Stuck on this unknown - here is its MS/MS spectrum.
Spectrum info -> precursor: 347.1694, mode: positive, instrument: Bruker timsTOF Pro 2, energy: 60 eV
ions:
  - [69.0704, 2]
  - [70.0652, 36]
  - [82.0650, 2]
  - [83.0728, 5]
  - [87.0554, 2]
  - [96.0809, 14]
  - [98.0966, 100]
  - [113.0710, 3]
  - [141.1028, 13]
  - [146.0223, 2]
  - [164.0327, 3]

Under [M+H]+, neutral M equals 347.1694 - 1.0073 = 346.1621 Da.
Formula: C15H21F3N4O2, +1.3 ppm, RDBE 6 (one of 59 candidates at 10 ppm).
Formulas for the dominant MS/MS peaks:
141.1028 C7H13N2O+, loss of C8H9F3N2O
98.0966 C6H12N+, loss of C9H10F3N3O2
96.0809 C6H10N+, loss of C9H12F3N3O2
83.0728 C5H9N+, loss of C10H13F3N3O2
70.0652 C4H8N+, loss of C11H14F3N3O2
Bond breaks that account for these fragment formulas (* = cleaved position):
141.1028 *C(=O)NC1CCN(C)CC1
98.0966 *C1CCN(C)CC1
96.0809 *C1CCN(C)CC1
83.0728 *C1CCN(*)CC1
The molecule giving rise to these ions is CN1CCC(NC(=O)NCCOc2ccc(C(F)(F)F)cn2)CC1 (C15H21F3N4O2).
